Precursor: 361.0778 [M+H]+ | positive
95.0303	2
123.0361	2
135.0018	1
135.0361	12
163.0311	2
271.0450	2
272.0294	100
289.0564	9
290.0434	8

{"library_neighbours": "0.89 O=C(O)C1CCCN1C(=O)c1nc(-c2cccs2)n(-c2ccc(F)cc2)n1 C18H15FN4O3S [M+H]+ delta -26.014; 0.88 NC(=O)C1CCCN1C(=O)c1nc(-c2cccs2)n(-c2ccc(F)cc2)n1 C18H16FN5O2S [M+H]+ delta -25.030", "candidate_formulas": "C13H20ClF3N2S2 (-0.9 ppm), C17H17N2O3PS (+2.1 ppm), C16H13FN4O3S (+3.6 ppm); 138 CHNOPSFCl formulas within 10 ppm", "formula": "C16H13FN4O3S", "smiles": "n1c(C(=O)NCCC(=O)O)nn(-c2ccc(F)cc2)c1-c1cccs1", "instrument": "Bruker timsTOF Pro 2", "collision_energy": "40 eV", "ccs": "185.4"}
